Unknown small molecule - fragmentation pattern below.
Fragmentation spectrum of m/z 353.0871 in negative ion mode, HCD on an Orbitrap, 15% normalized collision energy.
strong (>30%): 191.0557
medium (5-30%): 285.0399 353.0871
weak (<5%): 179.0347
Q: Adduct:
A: [M-H]-
Q: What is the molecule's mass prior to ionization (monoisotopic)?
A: 354.0951
Q: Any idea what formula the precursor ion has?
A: C16H17O9-
Q: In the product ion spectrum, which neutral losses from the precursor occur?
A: C9H6O3 (a caffeoyl unit) to 191.0557
Q: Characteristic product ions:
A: 191.0557 = quinate
Q: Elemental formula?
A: C16H18O9
Q: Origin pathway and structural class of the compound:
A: Shikimates and Phenylpropanoids / Phenylpropanoids (C6-C3)
Q: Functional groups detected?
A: carboxylic acid, ester, phenol, alcohol, benzene ring
Q: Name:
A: 1-Caffeoylquinic acid
Q: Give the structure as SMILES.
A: O=C(C=Cc1ccc(O)c(O)c1)OC1(C(=O)O)CC(O)C(O)C(O)C1
